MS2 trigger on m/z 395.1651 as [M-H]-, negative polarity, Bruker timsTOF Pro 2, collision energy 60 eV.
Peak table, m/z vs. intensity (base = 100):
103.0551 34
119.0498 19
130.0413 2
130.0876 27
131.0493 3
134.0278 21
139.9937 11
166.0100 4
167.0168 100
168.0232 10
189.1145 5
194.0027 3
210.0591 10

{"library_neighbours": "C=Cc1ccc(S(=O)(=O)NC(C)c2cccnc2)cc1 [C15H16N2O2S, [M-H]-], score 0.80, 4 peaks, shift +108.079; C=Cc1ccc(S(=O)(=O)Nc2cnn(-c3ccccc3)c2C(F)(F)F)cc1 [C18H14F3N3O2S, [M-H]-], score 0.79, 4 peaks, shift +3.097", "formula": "C19H28N2O5S", "smiles": "C(Cc1ccc(S(=O)(=O)N2CCCC2)cc1)C(=O)N(CCC(=O)O)C(C)C"}
